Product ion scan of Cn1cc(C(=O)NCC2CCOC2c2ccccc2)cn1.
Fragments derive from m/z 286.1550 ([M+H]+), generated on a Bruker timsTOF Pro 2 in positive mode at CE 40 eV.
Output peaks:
tall (>30%): 109.041 [C5H5N2O+] | medium (5-30%): 128.063 [C10H8+] 202.160 | short (<5%): 105.071 [C8H9+] 143.086 [C11H11+]
